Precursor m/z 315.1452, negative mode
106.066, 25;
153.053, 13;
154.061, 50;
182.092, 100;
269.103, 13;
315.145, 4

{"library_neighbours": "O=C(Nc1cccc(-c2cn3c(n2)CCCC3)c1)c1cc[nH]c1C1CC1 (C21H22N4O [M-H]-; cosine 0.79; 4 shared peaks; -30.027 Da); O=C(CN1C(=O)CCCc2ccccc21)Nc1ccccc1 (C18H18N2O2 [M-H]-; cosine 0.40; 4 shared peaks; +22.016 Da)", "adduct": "[M-H]-", "formula": "C16H20N4O3", "fragments": "182.092 C8H12N3O2-; 154.061 C6H8N3O2-; 106.066 C7H8N-", "smiles": "CCOc1ncc(NC(=O)Nc2ccccc2C)c(OCC)n1", "instrument": "Orbitrap ID-X", "collision_energy": "NCE 15"}
